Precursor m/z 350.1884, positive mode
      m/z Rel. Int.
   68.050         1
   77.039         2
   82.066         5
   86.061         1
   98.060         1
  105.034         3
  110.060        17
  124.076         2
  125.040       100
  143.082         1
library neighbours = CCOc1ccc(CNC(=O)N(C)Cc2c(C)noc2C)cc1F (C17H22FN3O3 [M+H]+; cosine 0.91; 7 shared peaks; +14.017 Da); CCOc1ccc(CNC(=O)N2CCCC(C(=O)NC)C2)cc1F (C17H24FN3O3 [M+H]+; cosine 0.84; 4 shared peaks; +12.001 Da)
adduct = [M+H]+
formula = C18H24FN3O3
rdbe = 8
smiles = Cc1noc(C)c1CN(C)C(=O)NCc1ccc(OC(C)C)c(F)c1
instrument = Bruker timsTOF Pro 2
collision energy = 40 eV
ccs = 171.9
